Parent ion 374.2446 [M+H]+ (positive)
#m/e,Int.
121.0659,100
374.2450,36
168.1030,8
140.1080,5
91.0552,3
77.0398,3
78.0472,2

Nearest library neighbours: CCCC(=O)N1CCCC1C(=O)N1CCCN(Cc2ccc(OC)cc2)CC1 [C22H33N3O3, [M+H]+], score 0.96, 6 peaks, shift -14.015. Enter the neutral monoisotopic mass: 373.2365. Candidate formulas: C21H31N3O3 (+2.1 ppm), C18H32F5NO (-8.3 ppm), C17H27N9O (+9.3 ppm); 29 CHNOPSFCl formulas within 10 ppm. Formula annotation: C21H31N3O3. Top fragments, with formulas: 168.1030 C9H14NO2+; 140.1080 C8H14NO+; 121.0659 C8H9O+. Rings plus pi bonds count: 8. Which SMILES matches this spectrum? c1cc(CN2CCN(C(=O)C3CCCN3C(=O)C(C)C)CC2)ccc1OC. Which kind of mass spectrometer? Bruker timsTOF Pro 2. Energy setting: 20/40/60 eV combined. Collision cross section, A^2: 188.8.
